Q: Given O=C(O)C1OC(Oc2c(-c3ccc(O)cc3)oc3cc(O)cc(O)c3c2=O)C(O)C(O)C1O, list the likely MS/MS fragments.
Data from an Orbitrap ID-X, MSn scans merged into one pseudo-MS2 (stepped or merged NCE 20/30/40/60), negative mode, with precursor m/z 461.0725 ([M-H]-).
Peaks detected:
   peak_mz  INTENSITY annotation
   41.0031          7      C2HO-
   57.0345          5     C3H5O-
   85.0294         16    C4H5O2-
   93.0346         12     C6H5O-
  107.0139          5
  113.0241          8    C5H5O3-
  117.0347          8
  143.0503          9
  159.0451         11
  183.0451          5
  185.0606         10
  187.0400         14
  227.0348          7
  229.0505         49
  257.0451          9   C14H9O5-
  285.0402        100   C15H9O6-
